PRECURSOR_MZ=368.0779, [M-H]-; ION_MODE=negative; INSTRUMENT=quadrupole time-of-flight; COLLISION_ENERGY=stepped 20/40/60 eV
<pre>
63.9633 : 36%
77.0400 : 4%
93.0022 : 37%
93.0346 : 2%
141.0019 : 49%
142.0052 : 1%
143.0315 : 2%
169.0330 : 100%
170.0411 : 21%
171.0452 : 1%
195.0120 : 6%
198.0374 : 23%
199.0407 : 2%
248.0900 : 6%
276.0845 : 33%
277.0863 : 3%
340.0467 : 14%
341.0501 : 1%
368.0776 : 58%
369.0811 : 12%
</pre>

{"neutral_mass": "369.0846", "candidate_formulas": "C17H17F2NO4S (+1.5 ppm), C18H18F3NS2 (+5.1 ppm), C15H20ClF3NO2P (-5.6 ppm), C14H13F2N5O5 (-8.9 ppm), C18H16ClN5S (+10.0 ppm); 126 CHNOPSFCl formulas within 10 ppm", "formula": "C17H17F2NO4S", "fragments": "276.0845 C15H12F2NO2-, 169.0330 C8H9O2S-, 141.0019 C6H5O2S-, 93.0022 C2H5O2S-, 63.9633 O2S-", "smiles": "c1ccc(S(=O)(=O)CC)c(C(=O)NCc2ccc(OC(F)F)cc2)c1"}
